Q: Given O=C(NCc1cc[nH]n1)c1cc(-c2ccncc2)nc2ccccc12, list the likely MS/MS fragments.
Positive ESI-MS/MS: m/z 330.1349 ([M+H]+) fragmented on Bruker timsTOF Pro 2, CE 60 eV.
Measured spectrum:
mz | INTENSITY
128.0504 | 4
151.0551 | 8
152.0608 | 4
177.0582 | 4
178.0660 | 10
179.0724 | 10
180.0814 | 6
194.0849 | 2
204.0679 | 2
205.0765 | 100
206.0841 | 66
222.1029 | 3
232.0875 | 19
248.0827 | 2
250.0984 | 15
262.0982 | 3
Ion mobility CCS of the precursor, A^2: 188.7
